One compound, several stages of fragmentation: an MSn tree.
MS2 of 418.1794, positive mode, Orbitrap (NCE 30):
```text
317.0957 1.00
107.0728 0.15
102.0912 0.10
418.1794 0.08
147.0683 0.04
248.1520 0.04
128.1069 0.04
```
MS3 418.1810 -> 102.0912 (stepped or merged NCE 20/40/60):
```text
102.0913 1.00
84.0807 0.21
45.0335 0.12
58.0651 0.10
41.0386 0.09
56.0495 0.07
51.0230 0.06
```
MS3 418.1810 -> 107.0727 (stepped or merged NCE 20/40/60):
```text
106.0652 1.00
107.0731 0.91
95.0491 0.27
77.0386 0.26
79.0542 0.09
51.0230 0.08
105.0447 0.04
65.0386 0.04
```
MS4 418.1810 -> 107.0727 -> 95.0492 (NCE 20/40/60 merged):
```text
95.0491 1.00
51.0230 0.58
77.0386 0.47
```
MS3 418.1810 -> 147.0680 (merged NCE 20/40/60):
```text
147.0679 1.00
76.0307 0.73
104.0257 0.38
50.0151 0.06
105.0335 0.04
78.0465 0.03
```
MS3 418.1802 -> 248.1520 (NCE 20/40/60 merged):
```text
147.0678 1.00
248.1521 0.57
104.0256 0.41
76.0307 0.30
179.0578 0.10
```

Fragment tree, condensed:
C21H28N3O4S+ -(C16H16N2O3S)-> C5H12NO+
C21H28N3O4S+ -(C14H19N2O4S)-> C7H9N+
C21H28N3O4S+ -(C12H19N2O3S)-> C9H9NO+
C21H28N3O4S+ -(C7H8NO2S)-> C14H20N2O2+
Selected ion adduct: [M+H]+. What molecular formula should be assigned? C21H27N3O4S. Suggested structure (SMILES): CC1CN(CCNC(=O)c2cccc(S(=O)(=O)N(C)c3ccccc3)c2)CCO1.
